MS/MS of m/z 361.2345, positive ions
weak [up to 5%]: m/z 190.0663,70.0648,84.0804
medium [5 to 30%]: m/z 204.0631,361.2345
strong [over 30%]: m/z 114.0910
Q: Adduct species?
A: [M+H]+
Q: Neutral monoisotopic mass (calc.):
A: 360.2274
Q: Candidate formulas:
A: C18H28N6O2 (-0.4 ppm), C18H36N2OS2 (+0.9 ppm), C13H28F4N6O (+3.2 ppm), C17H32F4O3 (-4.3 ppm); 13 CHNOPSFCl formulas within 5 ppm
Q: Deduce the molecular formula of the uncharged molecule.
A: C18H28N6O2
Q: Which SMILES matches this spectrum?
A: Cn1cc(C(=O)Nc2cnn(CCN3CCOCC3)c2)c(C(C)(C)C)n1
Q: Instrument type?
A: Orbitrap ID-X
Q: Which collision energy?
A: 30% (normalized)
